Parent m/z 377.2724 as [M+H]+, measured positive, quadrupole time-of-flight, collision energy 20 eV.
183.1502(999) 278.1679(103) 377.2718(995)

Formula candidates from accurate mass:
C19H38FN2O2P (-1.0 ppm), C21H33FN4O (+3.4 ppm), C18H37FN4OS (-5.5 ppm), C16H36N6O2S (+8.2 ppm); 20 CHNOPSFCl formulas within 10 ppm
Candidate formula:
C21H33FN4O
Proposed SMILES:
CC1CCCCN1C(C)CNC(=O)NCC1CCN(c2ccc(F)cc2)C1
